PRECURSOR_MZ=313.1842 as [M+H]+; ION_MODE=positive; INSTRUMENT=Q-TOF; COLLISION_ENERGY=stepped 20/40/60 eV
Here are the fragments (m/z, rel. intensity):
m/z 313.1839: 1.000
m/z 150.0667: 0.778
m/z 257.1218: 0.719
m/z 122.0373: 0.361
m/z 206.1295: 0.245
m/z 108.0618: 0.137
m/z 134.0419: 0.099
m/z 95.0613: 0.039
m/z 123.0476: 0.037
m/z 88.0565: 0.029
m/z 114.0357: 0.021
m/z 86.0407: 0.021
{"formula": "C15H22F2N4O", "smiles": "CCC(C)n1ncc(NC(=O)N2CCC(F)(F)C2)c1C1CC1", "name": "N-[1-(butan-2-yl)-5-cyclopropyl-1H-pyrazol-4-yl]-3,3-difluoropyrrolidine-1-carboxamide"}
